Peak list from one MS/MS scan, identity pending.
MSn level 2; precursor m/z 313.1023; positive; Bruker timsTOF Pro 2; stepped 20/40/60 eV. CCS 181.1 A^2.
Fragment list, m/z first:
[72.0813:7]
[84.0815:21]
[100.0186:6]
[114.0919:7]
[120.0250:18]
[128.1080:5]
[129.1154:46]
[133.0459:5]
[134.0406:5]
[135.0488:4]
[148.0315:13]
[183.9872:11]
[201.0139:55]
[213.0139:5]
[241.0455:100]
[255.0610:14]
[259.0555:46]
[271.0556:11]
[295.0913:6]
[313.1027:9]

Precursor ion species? [M+H]+
Which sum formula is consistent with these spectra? C14H17FN2O3S
Tentative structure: CCC1CN(S(=O)(=O)c2cccc(F)c2C#N)CC(C)O1
